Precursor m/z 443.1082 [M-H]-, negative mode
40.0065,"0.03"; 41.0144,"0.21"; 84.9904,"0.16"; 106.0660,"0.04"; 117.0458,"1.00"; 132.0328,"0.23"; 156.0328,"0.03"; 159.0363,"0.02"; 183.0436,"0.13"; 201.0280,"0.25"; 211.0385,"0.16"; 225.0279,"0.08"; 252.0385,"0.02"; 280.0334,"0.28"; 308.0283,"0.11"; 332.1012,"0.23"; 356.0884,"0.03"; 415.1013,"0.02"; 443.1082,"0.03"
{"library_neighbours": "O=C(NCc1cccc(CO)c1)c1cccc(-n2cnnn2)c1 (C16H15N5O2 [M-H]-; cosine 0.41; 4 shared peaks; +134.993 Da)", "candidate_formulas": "C12H25ClF3N4O6P (+0.5 ppm), C20H15F3N6O3 (-0.7 ppm), C12H27F2N2O9PS (+2.7 ppm), C23H22F2N2OS2 (+3.0 ppm), C20H26FO6PS (-3.8 ppm); 157 CHNOPSFCl formulas within 5 ppm", "formula": "C20H15F3N6O3", "fragments": "106.0660 C7H8N-; 84.9904 CF3O-", "smiles": "CN(C(=O)Cn1cnc2c(nnn2-c2ccc(OC(F)(F)F)cc2)c1=O)c1ccccc1", "instrument": "Orbitrap ID-X, MSn scans merged into one pseudo-MS2", "collision_energy": "NCE 20/30/40/60 merged"}
